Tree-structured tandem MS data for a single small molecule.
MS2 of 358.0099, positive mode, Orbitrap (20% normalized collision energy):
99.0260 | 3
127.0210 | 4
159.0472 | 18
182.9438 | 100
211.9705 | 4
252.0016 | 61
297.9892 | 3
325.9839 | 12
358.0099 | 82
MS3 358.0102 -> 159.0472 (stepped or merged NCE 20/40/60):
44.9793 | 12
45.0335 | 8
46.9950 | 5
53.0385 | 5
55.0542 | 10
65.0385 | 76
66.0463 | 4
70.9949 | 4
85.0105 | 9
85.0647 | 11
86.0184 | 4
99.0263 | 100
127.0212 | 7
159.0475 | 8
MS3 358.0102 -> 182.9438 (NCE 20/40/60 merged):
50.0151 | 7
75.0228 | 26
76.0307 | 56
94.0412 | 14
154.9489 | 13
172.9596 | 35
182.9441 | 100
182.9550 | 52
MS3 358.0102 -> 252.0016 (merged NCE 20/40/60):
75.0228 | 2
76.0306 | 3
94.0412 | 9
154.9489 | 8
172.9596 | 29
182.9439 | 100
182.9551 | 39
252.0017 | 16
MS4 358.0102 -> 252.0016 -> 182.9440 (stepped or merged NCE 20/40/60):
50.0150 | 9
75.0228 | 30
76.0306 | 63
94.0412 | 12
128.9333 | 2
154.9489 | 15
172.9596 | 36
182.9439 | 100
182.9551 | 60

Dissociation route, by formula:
C14H17BrNO3S+ -(C7H6BrNO)-> C7H11O2S+
C14H17BrNO3S+ -(C7H13NO2S)-> C7H4BrO+
C14H17BrNO3S+ -(C3H6O2S)-> C11H11BrNO+ -(C4H7N)-> C7H4BrO+
- How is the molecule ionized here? [M+H]+
- Neutral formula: C14H16BrNO3S
- Which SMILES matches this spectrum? COC(=O)CSC1CCN(C(=O)c2cccc(Br)c2)C1
- Which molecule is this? methyl 2-((1-(3-bromobenzoyl)pyrrolidin-3-yl)thio)acetate
